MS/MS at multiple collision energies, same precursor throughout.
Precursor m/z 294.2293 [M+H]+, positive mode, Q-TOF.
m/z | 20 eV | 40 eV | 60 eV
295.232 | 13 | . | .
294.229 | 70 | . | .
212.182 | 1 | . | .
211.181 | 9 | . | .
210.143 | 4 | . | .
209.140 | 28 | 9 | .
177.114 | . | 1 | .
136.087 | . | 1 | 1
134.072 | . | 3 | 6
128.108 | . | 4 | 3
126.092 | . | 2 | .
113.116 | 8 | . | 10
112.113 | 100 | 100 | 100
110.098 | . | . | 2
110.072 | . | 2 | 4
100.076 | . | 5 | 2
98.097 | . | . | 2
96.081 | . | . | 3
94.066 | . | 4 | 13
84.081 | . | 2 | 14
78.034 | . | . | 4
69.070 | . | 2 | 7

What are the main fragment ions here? 209.140 C10H17N4O+, 112.113 C7H14N+, 94.066 C6H8N+, 84.081 C5H10N+. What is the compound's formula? C15H27N5O. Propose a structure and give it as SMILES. C1CCCN(CCN2CC(OC)CC2c2nc(C)n[nH]2)C1.
